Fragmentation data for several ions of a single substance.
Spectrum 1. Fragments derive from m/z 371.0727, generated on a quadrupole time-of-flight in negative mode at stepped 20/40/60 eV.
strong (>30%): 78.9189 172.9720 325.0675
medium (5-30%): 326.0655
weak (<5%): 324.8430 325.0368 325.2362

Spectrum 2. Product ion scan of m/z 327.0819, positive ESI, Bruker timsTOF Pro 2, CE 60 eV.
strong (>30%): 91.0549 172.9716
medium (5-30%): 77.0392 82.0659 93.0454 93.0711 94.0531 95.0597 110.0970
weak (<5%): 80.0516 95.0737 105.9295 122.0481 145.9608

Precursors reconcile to 326.0745 from 371.0727 as [M+HCOO]-; 326.0746 from 327.0819 as [M+H]+.
- Candidate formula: C13H19BrN4O
- Annotate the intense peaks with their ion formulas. from the [M+H]+ precursor, 172.9716 C5H6BrN2+; 110.0970 C7H12N+; 91.0549 C7H7+; 82.0659 C5H8N+; 77.0392 C6H5+
- Structure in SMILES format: O=C(Cc1c(Br)cnn1C)NC1CC(N)C12CCC2
